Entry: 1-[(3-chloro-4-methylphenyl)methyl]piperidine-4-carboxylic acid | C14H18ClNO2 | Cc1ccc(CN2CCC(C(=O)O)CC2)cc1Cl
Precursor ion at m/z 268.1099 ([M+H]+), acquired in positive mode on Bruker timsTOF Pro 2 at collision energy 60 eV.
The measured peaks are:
strong (>30%): 77.040 103.055 139.032
medium (5-30%): 102.048
weak (<5%): 101.039
CCS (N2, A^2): 162.1
